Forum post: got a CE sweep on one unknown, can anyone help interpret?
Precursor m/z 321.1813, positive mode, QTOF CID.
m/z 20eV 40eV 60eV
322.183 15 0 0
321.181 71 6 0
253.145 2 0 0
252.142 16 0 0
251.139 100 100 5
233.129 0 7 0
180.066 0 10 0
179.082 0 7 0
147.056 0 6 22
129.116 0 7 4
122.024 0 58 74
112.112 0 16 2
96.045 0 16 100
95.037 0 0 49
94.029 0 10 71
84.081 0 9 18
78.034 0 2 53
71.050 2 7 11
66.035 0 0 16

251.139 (C13H19N2O3+) rules the low-energy spectrum, and 96.045 (C5H6NO+) rules the high-energy one.
1. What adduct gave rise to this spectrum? [M+H]+
2. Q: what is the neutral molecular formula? C17H24N2O4
3. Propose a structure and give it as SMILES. CC1(C)CN(C(=O)c2ccnc(OC3CCOC3)c2)CCCO1
4. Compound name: 2,2-dimethyl-4-[2-(oxolan-3-yloxy)pyridine-4-carbonyl]-1,4-oxazepane
